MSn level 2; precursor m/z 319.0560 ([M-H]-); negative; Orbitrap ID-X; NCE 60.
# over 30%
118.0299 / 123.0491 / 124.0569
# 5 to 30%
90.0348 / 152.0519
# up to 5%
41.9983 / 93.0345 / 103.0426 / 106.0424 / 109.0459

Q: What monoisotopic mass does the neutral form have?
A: 320.0631
Q: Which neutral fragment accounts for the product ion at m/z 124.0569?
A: C8H5NO3S
Q: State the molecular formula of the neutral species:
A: C15H13FN2O3S
Q: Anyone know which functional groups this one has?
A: aniline nitrogen, sulfonamide, benzene ring, aryl fluoride
Q: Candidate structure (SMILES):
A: Cc1ccc(NS(=O)(=O)Cc2noc3ccccc23)cc1F
